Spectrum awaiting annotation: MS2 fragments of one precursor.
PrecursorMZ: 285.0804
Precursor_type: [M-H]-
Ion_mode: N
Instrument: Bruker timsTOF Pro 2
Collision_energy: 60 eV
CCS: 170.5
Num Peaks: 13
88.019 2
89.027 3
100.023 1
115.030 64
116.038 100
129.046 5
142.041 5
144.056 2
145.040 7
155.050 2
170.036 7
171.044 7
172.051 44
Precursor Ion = C14H13N4OS-
Formula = C14H14N4OS
Groups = amide, benzene ring, imidazole, thiazole
Smiles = Cc1ncc(CN(C)C(=O)c2ccc3[nH]cnc3c2)s1
